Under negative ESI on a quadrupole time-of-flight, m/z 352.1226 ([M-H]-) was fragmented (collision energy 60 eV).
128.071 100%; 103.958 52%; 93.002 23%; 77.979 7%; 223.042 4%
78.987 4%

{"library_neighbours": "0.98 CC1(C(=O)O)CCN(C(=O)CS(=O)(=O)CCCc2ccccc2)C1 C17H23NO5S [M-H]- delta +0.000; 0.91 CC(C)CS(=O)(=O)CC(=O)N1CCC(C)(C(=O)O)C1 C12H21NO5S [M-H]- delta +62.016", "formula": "C17H23NO5S", "fragments": "128.071 C6H10NO2-, 103.958 C2O3S-, 93.002 C2H5O2S-, 78.987 CH3O2S-, 77.979 CH2O2S-", "smiles": "O=C(O)C1CCCN(C(=O)CS(=O)(=O)CCCc2ccccc2)C1"}
